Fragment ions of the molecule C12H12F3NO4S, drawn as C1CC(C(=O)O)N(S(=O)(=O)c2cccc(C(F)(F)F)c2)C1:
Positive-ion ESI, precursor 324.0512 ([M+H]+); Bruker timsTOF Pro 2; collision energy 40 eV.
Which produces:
       m/z        int Annotation
================================
  145.0267       1.00    C7H4F3+
  173.0323       0.33
  208.9880       0.17 C7H4F3O2S+
  208.9930       0.03
  278.0406       0.04
  278.0488       0.05
